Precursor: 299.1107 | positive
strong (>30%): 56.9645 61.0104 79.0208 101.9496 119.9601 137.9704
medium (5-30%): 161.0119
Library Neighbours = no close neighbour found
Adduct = [M+Na]+
Candidate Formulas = C10H20ClF3N2O (-0.5 ppm), C8H16F4N4O2 (+2.0 ppm), C11H18F2N4S (-2.0 ppm), C12H20O7 (+2.1 ppm); 9 CHNOPSFCl formulas within 5 ppm
Formula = C12H20O7
Instrument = Orbitrap ID-X
Collision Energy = 60% (normalized)
